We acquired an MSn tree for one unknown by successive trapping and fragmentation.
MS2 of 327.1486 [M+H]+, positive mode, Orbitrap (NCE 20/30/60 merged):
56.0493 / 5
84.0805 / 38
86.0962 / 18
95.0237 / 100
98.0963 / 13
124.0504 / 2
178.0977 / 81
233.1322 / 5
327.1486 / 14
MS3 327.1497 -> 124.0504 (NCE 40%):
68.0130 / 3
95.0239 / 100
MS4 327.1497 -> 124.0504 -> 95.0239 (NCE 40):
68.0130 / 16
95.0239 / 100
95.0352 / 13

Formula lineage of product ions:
C14H23N4O3S+ -(C9H17NO2S)-> C5H6N3O+ -(CH3N)-> C4H3N2O+
Question: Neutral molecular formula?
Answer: C14H22N4O3S
Question: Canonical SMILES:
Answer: O=C(c1cn[nH]c1)N1CCC(S(=O)(=O)N2CCCCC2)CC1
